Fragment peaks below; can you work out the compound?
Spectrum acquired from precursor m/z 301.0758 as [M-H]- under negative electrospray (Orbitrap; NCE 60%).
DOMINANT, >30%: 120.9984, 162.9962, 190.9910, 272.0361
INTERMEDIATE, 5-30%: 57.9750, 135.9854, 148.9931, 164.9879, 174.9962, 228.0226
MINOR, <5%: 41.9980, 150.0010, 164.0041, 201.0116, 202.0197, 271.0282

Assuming [M-H]-, subtracting the adduct gives 301.0758 + 1.0073 = 302.0831 Da for the neutral.
Entry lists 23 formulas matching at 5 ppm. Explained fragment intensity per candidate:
C13H16ClFN2O3 -0.9 ppm, 50%
C14H14N4O2S -2.2 ppm, 100%
C8H13F3N4O5 -2.4 ppm, 85%
C7H17ClFN6O2P +2.5 ppm, 45%
C10H17ClF2N2O4 -4.7 ppm, 51%
Selected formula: C14H14N4O2S (error -2.2 ppm, RDBE 10).
Annotated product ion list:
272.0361 C12H8N4O2S-, loss of C2H5
271.0282 C12H7N4O2S-, loss of C2H6
228.0226 C11H6N3OS-, loss of C3H7NO
190.9910 C8H3N2O2S-, loss of C6H10N2
174.9962 C8H3N2OS-, loss of C6H10N2O
164.0041 C7H4N2OS-, loss of C7H9N2O
162.9962 C7H3N2OS-, loss of C7H10N2O
150.0010 C7H4NOS-, loss of C7H9N3O
120.9984 C6H3NS-, loss of C8H10N3O2
Cleaved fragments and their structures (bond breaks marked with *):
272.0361 *Oc1ccc2nc(NC(=O)c3ccnn3C)sc2c1
271.0282 *Oc1ccc2nc(NC(=O)c3ccnn3C)sc2c1
190.9910 *Oc1ccc2nc(NC(*)=O)sc2c1
174.9962 *C(=O)Nc1nc2ccc(*)cc2s1
Match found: C14H14N4O2S / CCOc1ccc2nc(NC(=O)c3ccnn3C)sc2c1
